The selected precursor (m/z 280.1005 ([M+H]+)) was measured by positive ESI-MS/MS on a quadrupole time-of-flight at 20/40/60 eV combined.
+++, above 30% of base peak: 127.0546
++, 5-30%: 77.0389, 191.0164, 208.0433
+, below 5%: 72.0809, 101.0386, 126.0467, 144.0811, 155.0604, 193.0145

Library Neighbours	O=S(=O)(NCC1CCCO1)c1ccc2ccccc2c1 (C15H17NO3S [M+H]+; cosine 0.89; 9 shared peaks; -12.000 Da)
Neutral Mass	279.0929
Formula	C14H17NO3S
Fragments	208.0433 C10H10NO2S+, 191.0164 C10H7O2S+, 127.0546 C10H7+, 126.0467 C10H6+, 77.0389 C6H5+
Diagnostic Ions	77.0389 = phenyl
Smiles	CCC(CO)NS(=O)(=O)c1ccc2ccccc2c1
